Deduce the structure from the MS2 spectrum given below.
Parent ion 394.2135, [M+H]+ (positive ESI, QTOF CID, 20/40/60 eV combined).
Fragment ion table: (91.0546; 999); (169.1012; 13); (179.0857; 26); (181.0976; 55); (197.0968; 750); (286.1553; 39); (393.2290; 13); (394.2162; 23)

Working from [M+H]+: M = 394.2135 - 1.0073 = 393.2062 Da.
Of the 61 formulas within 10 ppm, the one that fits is C23H27N3O3 (+2.5 ppm, RDBE 12).
Consistent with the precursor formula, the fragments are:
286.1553 C16H20N3O2+, loss of C7H8O
197.0968 C14H13O+, loss of C9H15N3O2
181.0976 C9H13N2O2+, loss of C14H15NO
91.0546 C7H7+, loss of C16H21N3O3; benzyl/tropylium
Assigned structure C1CC2(CCN1C(=O)NC(c1ccccc1)c1ccccc1OC)CNC(=O)C2; molecular formula C23H27N3O3.
